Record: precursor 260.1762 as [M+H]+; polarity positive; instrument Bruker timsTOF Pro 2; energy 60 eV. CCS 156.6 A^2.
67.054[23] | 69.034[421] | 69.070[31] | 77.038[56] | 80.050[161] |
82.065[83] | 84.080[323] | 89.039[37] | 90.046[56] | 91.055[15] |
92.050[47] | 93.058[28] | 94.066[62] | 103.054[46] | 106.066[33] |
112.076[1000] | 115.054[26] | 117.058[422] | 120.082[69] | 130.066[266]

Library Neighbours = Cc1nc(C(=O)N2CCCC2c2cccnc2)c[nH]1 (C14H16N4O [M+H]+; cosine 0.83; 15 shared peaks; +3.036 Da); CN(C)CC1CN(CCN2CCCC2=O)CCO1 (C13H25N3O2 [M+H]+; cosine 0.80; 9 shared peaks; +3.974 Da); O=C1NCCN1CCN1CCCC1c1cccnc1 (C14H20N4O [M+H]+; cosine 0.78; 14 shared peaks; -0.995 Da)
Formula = C15H21N3O
Fragments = 130.066 C9H8N+, 117.058 C8H7N+, 112.076 C6H10NO+, 84.080 C5H10N+, 69.034 C4H5O+
Smiles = N1(CCN2CCCC2=O)CCCC1c1cccnc1
Name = 1-{2-[2-(pyridin-3-yl)pyrrolidin-1-yl]ethyl}pyrrolidin-2-one
